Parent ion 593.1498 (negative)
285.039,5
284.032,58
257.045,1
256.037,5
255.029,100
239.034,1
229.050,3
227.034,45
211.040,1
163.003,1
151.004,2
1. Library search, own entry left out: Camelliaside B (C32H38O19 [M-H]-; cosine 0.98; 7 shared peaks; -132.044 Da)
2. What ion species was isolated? [M-H]-
3. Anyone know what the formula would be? C27H30O15
4. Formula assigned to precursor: C27H29O15-
5. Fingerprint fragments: 151.004 = flavonoid A-ring RDA ion (1,3A-)
6. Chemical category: Flavonoid glycosides
7. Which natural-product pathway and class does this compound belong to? Shikimates and Phenylpropanoids / Flavonoids
8. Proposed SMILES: CC1OC(OC2C(Oc3c(-c4ccc(O)cc4)oc4cc(O)cc(O)c4c3=O)OC(CO)C(O)C2O)C(O)C(O)C1O
9. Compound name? kaempferol 3-neohesperidoside
10. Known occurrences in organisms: Ginkgo biloba, Clitoria ternatea, among others
11. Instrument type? Orbitrap ID-X
12. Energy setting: NCE 60%
